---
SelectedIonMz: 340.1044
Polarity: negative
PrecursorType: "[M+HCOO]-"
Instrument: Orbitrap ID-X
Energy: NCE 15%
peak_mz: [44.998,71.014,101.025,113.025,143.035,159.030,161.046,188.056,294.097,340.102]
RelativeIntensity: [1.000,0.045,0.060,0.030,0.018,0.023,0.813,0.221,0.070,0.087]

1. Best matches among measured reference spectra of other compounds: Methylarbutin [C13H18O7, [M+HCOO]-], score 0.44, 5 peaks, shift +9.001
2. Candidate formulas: C11H18FNO7 (-1.8 ppm), C14H17NO6 (+2.1 ppm), C12H19F2NO3S (+2.8 ppm); 15 CHNOPSFCl formulas within 5 ppm
3. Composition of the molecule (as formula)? C14H17NO6
4. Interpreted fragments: 188.056 C7H10NO5-; 161.046 C6H9O5-; 44.998 CHO2-
5. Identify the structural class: Carbohydrates and carbohydrate conjugates
6. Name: Prulaurasin
7. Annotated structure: N#CC(OC1OC(CO)C(O)C(O)C1O)c1ccccc1
8. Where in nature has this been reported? Passiflora edulis, Sambucus nigra, Perilla frutescens and 54 more
